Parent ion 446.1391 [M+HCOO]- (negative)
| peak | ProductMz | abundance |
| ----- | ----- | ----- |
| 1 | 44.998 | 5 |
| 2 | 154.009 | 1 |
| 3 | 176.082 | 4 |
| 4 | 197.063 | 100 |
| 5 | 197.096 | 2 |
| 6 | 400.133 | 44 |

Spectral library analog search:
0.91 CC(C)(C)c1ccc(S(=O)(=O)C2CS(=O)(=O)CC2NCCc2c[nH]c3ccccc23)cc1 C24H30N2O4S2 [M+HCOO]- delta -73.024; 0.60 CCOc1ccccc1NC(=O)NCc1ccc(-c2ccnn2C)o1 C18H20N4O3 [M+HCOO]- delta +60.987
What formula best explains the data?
C20H23N3O4S
Which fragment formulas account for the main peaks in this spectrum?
400.133 C20H22N3O4S-
List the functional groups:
amide, sulfone, benzene ring, furan, pyrazole
Which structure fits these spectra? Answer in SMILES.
CC(C)S(=O)(=O)c1ccc(CC(=O)NCc2ccc(-c3ccnn3C)o2)cc1
MS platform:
Orbitrap ID-X
CE:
NCE 20
